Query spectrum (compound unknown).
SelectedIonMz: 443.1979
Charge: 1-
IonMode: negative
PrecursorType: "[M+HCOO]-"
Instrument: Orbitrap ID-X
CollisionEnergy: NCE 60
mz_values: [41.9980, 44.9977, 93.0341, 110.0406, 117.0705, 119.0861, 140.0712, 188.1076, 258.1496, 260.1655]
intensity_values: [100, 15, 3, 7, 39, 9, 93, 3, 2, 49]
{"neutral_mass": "398.2006", "precursor_ion": "C24H28FN2O5-", "fragments": "260.1655 C16H22NO2-; 140.0712 C7H10NO2-; 117.0705 C9H9-; 44.9977 CHO2-; 41.9980 CNO-", "diagnostic_ions": "41.9980 = cyanate", "formula": "C23H27FN2O3", "rdbe": "11", "groups": "amide; carbamate; benzene ring; aryl fluoride", "smiles": "CCC(C(=O)NC1CCCC(OC(=O)Nc2ccc(F)cc2)C1)c1ccccc1"}
